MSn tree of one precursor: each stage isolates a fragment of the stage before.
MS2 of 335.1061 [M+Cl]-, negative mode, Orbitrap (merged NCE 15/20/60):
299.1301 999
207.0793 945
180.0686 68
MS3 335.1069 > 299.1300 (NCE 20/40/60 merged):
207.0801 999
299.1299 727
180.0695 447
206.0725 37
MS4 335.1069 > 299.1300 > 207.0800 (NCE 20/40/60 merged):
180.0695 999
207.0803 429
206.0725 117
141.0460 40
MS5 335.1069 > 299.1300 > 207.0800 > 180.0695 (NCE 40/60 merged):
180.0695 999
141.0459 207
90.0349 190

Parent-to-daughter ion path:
C19H16ClN4- -(ClH)-> C19H15N4- -(C6H6N)-> C13H9N3- -(CHN)-> C12H8N2-
Which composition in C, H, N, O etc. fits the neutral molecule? C19H16N4. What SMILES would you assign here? c1ccncc1CNc1cccc(-c2nc3ccccc3[nH]2)c1.
